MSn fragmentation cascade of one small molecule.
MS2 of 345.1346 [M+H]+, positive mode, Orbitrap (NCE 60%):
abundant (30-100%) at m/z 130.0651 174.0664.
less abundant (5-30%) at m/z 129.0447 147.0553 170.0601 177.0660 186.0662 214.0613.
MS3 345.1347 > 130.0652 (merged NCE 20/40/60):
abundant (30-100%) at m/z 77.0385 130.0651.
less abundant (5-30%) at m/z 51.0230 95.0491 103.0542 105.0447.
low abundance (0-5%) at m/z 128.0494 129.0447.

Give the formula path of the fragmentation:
C20H17N4O2+ -(C11H9N3O2)-> C9H8N+
Deduce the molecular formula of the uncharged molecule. C20H16N4O2. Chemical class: Organoheterocyclic compounds > Diazanaphthalenes > Benzodiazines. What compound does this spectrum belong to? Glyantrypine. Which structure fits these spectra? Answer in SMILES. O=C1NCc2nc3ccccc3c(=O)n2C1Cc1c[nH]c2ccccc12. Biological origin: Aspergillus clavatus.
